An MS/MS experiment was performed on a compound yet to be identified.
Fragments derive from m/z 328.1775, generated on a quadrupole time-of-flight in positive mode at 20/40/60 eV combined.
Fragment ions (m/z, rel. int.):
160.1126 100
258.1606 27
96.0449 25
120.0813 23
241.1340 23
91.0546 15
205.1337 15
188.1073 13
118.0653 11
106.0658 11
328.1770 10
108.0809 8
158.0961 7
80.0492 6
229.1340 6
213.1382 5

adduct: [M+H]+
formula: C17H21N5O2
smiles: CC(=O)NCc1cn(C2CCCN(c3ccc(C)cc3)C2=O)nn1
